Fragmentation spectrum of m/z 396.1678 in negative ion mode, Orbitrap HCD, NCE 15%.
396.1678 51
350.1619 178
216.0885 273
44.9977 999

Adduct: [M+HCOO]-
Formula: C19H21N5O2
Smiles: COc1cccc(CCNC(=O)NCc2ccc(-n3ccnc3)nc2)c1
